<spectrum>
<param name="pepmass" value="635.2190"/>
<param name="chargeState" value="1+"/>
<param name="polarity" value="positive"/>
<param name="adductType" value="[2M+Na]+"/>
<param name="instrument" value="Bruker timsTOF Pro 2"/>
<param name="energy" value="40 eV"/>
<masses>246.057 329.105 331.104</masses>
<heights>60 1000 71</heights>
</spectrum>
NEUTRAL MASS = 306.1150
FORMULA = C14H18N4O2S
PRECURSOR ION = C28H36N8NaO4S2+
